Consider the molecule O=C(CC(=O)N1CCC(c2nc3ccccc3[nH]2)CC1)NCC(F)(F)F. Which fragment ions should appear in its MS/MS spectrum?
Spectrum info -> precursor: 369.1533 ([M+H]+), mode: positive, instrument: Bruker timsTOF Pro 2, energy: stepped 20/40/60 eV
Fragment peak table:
Mz 369.154 Int 31 [C17H20F3N4O2+]
Mz 270.124 Int 16 [C15H16N3O2+]
Mz 228.114 Int 25
Mz 202.135 Int 100
Mz 200.119 Int 8
Mz 185.108 Int 26
Mz 170.084 Int 4 [C11H10N2+]
Mz 158.084 Int 6 [C10H10N2+]
Mz 157.077 Int 5 [C10H9N2+]
Mz 119.061 Int 8 [C7H7N2+]
Mz 107.061 Int 5 [C6H7N2+]
Mz 82.065 Int 4 [C5H8N+]
